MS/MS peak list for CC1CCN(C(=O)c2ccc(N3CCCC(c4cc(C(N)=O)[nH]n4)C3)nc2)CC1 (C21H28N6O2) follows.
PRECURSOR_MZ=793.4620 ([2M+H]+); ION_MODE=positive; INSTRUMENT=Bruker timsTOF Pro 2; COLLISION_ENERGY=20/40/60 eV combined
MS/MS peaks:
283.119   2 <C15H15N4O2+>
298.130   28 <C15H16N5O2+>
380.207   5 <C21H26N5O2+>
397.236   100 <C21H29N6O2+>
Ion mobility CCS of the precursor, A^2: 276.5
